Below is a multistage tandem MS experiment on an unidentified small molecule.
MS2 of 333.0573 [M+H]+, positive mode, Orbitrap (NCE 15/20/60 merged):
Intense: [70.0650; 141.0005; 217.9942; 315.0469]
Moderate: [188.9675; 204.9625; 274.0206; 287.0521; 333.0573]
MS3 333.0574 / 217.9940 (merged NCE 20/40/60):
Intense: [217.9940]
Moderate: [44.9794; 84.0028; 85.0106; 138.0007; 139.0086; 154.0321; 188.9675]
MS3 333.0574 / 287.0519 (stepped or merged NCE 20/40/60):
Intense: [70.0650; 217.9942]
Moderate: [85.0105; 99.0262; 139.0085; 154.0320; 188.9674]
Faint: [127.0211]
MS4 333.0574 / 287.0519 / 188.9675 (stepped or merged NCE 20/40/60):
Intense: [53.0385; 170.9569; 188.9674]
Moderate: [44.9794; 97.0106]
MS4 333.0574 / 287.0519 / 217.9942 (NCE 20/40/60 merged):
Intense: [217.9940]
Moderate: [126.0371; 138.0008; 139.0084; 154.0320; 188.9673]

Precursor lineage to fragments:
C12H17N2O5S2+, minus C5H9NO2 gives C7H8NO3S2+
C12H17N2O5S2+, minus CH2O2 gives C11H15N2O3S2+, minus C5H10N2 gives C6H5O3S2+
C12H17N2O5S2+, minus CH2O2 gives C11H15N2O3S2+, minus C4H7N gives C7H8NO3S2+
Molecular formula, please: C12H16N2O5S2. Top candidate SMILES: CNC(=O)C1CCCN1S(=O)(=O)c1c(C)csc1C(=O)O.
